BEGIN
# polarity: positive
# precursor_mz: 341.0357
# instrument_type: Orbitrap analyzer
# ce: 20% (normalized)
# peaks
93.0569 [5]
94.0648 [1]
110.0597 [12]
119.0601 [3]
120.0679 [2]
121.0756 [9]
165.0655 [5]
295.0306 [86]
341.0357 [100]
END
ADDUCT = [M+H]+
FORMULA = C14H13ClN2O4S
GROUPS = carboxylic acid; sulfonamide; benzene ring; pyridine; aryl chloride
SMILES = O=S(=O)(c1cccc(Cl)c1)N(CC(=O)O)Cc1ccccn1
